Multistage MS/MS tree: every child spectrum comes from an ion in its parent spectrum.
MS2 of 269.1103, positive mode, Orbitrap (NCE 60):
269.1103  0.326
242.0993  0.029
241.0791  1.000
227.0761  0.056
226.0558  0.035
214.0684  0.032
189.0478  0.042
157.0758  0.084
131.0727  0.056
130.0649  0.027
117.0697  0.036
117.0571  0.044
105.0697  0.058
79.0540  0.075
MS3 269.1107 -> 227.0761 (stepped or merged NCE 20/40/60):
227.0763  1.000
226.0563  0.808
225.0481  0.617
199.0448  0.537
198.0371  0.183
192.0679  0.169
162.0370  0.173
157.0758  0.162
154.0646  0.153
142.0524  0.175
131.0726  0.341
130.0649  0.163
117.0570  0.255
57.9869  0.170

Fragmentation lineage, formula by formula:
C16H17N2S+ -(C2H4N)-> C14H13NS+
PRECURSOR_TYPE:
[M+H]+
Q: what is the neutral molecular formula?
C16H16N2S
Enter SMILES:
Cc1ccc(-c2cn3c4c(sc3n2)CCCC4)cc1
Structure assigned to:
Pifithrin-Beta
